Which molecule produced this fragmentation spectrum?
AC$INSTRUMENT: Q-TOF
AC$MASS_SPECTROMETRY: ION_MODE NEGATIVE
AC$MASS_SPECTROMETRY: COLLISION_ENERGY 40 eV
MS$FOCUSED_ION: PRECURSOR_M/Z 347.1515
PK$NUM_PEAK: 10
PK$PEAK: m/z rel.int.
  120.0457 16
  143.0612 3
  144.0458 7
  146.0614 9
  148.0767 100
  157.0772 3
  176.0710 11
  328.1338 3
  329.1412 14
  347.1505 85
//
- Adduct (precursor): [M-H]-
- Parent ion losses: H2O (water) to 329.1412
- Which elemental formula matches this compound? C20H20N4O2
- SMILES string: c1cc(-n2cccn2)ccc1CNC(=O)c1cc2c([nH]c1=O)CCCC2
